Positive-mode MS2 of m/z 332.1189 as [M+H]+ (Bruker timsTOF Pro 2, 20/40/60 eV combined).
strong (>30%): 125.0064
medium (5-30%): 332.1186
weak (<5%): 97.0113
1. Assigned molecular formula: C15H17N5O2S
2. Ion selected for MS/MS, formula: C15H18N5O2S+
3. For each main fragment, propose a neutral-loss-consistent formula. 125.0064 C6H5OS+, 97.0113 C5H5S+
4. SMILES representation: Cc1ccc(C(=O)N2CCN(c3cc(C(N)=O)ncn3)CC2)s1
